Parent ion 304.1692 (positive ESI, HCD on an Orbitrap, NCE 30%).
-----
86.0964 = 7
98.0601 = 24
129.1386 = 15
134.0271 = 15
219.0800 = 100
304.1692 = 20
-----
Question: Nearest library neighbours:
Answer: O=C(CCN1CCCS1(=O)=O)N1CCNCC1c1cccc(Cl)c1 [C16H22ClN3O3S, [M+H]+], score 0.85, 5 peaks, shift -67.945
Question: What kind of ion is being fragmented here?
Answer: [M+H]+
Question: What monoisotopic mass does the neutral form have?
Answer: 303.1617
Question: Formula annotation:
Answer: C13H25N3O3S
Question: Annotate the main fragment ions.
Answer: 219.0800 C8H15N2O3S+; 134.0271 C4H8NO2S+; 129.1386 C7H17N2+; 98.0601 C5H8NO+; 86.0964 C5H12N+
Question: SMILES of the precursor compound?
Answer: CN1CCN(C(=O)CCN2CCCS2(=O)=O)C(C)(C)C1
